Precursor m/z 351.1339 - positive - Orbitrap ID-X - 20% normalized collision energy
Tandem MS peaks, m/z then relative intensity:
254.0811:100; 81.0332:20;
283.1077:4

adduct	[M+H]+
formula	C20H18N2O4
fragments	283.1077 C16H15N2O3+, 254.0811 C15H12NO3+, 81.0332 C5H5O+
smiles	O=C(COc1ccccc1)Nc1cccc(C(=O)NCc2ccco2)c1
